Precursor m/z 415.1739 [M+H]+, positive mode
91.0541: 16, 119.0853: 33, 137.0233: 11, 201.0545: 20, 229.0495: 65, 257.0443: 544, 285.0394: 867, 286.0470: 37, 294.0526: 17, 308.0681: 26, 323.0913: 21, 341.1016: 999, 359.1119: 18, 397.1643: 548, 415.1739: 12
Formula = C23H26O7
Neutral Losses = H2O (water) to 397.1643
Np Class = Shikimates and Phenylpropanoids > Xanthones > Plant xanthones
Groups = phenol; alcohol; benzene ring; prenyl
Smiles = c1(CC=C(C)C)c(O)cc2oc3cc(O)c(O)c(CCC(C)(C)O)c3c(=O)c2c1O
Name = Garcinone C
Main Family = Clusiaceae
Instrument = Orbitrap ID-X, MSn scans merged into one pseudo-MS2
Collision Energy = merged NCE 15/20/40/60
